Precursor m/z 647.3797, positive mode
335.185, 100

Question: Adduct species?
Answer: [2M+Na]+
Question: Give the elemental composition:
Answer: C18H24N4O
Question: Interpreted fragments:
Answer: 335.185 C18H24N4NaO+
Question: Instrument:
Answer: Bruker timsTOF Pro 2
Question: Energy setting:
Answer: 60 eV
Question: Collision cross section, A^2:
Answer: 257.6
